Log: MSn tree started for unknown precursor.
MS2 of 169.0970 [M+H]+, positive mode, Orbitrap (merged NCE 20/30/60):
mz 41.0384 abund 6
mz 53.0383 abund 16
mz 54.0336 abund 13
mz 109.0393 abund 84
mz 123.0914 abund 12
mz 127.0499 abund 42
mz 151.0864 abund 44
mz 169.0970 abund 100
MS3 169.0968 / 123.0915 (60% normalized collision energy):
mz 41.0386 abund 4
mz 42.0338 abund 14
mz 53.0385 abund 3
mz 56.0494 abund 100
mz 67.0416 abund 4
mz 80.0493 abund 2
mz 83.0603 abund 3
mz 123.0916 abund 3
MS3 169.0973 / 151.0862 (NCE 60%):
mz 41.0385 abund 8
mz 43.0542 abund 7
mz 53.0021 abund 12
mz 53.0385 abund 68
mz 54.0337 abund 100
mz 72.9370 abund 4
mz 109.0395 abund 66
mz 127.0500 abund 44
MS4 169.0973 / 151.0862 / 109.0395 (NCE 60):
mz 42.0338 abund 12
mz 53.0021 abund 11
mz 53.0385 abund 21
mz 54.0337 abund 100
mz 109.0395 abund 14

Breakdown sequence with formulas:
C8H13N2O2+, minus CH2O2 gives C7H11N2+
C8H13N2O2+, minus H2O gives C8H11N2O+, minus C3H6 gives C5H5N2O+
- What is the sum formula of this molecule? C8H12N2O2
- Identify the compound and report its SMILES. Cc1cc(C(=O)O)nn1C(C)C
